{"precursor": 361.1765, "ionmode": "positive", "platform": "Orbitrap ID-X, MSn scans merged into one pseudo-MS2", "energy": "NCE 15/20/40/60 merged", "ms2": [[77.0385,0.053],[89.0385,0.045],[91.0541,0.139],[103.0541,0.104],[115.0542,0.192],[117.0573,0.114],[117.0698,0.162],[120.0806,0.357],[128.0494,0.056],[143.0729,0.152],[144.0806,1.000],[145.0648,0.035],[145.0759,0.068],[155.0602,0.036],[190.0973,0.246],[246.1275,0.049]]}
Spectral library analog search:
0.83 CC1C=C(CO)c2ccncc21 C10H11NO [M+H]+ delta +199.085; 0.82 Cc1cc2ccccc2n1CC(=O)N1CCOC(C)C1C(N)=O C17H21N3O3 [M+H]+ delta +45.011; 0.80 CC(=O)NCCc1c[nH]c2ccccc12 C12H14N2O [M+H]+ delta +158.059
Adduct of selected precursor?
[M+H]+
Determine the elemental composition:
C20H20N6O
What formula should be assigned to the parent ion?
C20H21N6O+
Anything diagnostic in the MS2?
91.0541 = benzyl/tropylium; 77.0385 = phenyl
Annotated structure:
O=C(NCCc1c[nH]c2ccccc12)C(Cn1cnnn1)c1ccccc1
